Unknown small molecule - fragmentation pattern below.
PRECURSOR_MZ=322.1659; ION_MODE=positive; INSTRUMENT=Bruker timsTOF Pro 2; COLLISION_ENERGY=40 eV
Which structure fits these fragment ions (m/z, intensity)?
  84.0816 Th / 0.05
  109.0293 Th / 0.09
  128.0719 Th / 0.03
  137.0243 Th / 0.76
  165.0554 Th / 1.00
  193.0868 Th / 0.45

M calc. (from [M+H]+): 322.1659 - 1.0073 = 321.1586 Da
At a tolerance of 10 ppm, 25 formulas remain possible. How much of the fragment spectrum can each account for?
C14H24FNO6 -0.4 ppm, 100%
C10H23N7O3S +1.0 ppm, 100%
C17H23NO5 +3.1 ppm, 100%
Rather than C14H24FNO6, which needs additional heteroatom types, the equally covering C17H23NO5 is selected (+3.1 ppm, RDBE 7).
Interpreting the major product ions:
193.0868 C11H13O3+, loss of C6H11NO2
165.0554 C9H9O3+, loss of C8H15NO2
137.0243 C7H5O3+, loss of C10H19NO2
109.0293 C6H5O2+, loss of C11H19NO3
84.0816 C5H10N+, loss of C12H14O5
Possible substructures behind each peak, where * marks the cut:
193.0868 *C(=O)c1ccc(OCC)c(OCC)c1
84.0816 *N1CCC(*)(C)C1
The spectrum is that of 1-(3,4-diethoxybenzoyl)-3-methylpyrrolidine-3-carboxylic acid, C17H23NO5, SMILES CCOc1ccc(C(=O)N2CCC(C)(C(=O)O)C2)cc1OCC.
